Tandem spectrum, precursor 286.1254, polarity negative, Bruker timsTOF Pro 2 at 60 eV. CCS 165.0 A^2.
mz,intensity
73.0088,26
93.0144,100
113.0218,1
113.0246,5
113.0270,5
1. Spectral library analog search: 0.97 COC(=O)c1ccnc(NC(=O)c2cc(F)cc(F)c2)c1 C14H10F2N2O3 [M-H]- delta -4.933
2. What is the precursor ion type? [M-H]-
3. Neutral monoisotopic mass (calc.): 287.1333
4. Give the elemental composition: C14H19F2NO3
5. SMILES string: COc1c(F)ccc(F)c1C(=O)NCCC(O)C(C)C
6. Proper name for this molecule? 3,6-difluoro-N-(3-hydroxy-4-methylpentyl)-2-methoxybenzamide
